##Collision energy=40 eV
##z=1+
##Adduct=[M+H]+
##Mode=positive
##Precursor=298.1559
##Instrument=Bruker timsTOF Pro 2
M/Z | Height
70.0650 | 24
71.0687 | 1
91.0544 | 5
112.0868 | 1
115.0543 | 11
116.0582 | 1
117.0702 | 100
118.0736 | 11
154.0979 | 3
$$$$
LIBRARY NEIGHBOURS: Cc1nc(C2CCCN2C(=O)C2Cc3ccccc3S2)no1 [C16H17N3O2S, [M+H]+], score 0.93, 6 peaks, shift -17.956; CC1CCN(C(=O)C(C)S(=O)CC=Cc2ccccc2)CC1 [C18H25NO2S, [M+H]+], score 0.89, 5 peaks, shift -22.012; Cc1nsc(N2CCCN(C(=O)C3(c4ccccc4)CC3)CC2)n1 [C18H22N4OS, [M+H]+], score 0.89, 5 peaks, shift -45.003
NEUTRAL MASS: 297.1477
FORMULA: C17H19N3O2
PRECURSOR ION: C17H20N3O2+
FRAGMENTS: 117.0702 C9H9+; 115.0543 C9H7+; 91.0544 C7H7+; 70.0650 C4H8N+
DIAGNOSTIC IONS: 91.0544 = benzyl/tropylium; 70.0650 = pyrrolinium (proline/pyrrolidine immonium)
SMILES: Cc1nc(C2CCCN2C(=O)C2CCc3ccccc32)no1
NAME: 3-[1-(2,3-dihydro-1H-indene-1-carbonyl)pyrrolidin-2-yl]-5-methyl-1,2,4-oxadiazole
